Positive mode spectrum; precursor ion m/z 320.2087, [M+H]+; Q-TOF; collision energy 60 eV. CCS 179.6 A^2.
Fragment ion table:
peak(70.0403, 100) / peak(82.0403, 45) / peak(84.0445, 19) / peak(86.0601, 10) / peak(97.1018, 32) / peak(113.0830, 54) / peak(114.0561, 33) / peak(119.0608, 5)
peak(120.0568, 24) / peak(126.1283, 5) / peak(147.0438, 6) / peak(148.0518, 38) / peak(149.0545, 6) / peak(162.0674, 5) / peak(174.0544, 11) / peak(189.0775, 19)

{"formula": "C16H25N5O2", "smiles": "[nH]1cnnc1CN(C)C(=O)C1CC(=O)N(C2CCC(C)CC2)C1"}
